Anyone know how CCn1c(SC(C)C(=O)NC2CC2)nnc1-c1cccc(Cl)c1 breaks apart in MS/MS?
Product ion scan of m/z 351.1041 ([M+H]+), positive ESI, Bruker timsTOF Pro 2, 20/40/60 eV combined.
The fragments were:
{84.0808,15 (C5H10N+); 111.0000,8 (C6H4Cl+); 138.0110,59; 138.9996,17; 179.0376,10; 180.0347,6; 207.0326,4; 208.0642,3 (C10H11ClN3+); 212.0048,7 (C8H7ClN3S+); 238.0203,8 (C10H9ClN3S+); 240.0359,5 (C10H11ClN3S+); 266.0519,17 (C12H13ClN3S+); 294.0468,100 (C13H13ClN3OS+); 351.1042,29 (C16H20ClN4OS+)}
